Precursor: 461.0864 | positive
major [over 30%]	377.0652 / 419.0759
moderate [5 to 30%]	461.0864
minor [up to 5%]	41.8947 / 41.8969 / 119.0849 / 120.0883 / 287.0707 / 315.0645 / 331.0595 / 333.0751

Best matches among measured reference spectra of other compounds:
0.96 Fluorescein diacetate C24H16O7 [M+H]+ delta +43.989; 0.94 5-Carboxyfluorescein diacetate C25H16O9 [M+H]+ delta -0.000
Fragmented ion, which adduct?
[M+H]+
Formula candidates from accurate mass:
C25H16O9 (-0.7 ppm), C21H16Cl2F2N6 (+2.1 ppm), C18H28Cl2FO4PS (-3.4 ppm), C25H18FN2O2PS (-4.2 ppm), C12H19F6N4O4PS (+4.9 ppm); 212 CHNOPSFCl formulas within 5 ppm
What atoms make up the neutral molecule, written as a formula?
C25H16O9
Identify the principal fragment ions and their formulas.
419.0759 C23H15O8+; 377.0652 C21H13O7+
Class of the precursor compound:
Organoheterocyclic compounds > Benzopyrans > 1-benzopyrans
Which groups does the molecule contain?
carboxylic acid, ester, lactone, benzene ring
Can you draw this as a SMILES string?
c1(OC(C)=O)ccc2c(c1)Oc1cc(OC(C)=O)ccc1C21OC(=O)c2ccc(C(=O)O)cc21
So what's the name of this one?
6-Carboxyfluorescein diacetate
MS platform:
Orbitrap ID-X
Energy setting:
stepped or merged NCE 20/30/60
